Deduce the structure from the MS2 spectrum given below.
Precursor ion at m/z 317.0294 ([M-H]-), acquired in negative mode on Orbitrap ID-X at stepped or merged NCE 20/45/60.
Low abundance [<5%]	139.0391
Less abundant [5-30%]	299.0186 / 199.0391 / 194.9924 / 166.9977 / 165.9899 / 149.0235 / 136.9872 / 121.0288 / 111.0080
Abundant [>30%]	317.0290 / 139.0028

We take [M-H]-, so the intact neutral weighs 317.0294 + 1.0073 = 318.0367 Da.
Candidates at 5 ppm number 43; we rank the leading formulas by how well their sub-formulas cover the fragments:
C15H10O8 -2.8 ppm, 100%
C10H11ClN4O6 -0.1 ppm, 94%
C9H11N4O7P +0.4 ppm, 94%
C11H14F4O2S2 -1.4 ppm, 94%
C13H12F2O5S -2.1 ppm, 94%
The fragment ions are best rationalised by C15H10O8 (delta -2.8 ppm, RDBE 11).
Main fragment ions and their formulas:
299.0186 C15H7O7-, loss of water (H2O)
149.0235 C8H5O3-, loss of C7H4O5
From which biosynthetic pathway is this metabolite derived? Shikimates and Phenylpropanoids > Flavonoids > Flavonols
The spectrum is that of Gossypetin, C15H10O8, SMILES O=c1c(O)c(-c2ccc(O)c(O)c2)oc2c(O)c(O)cc(O)c12.
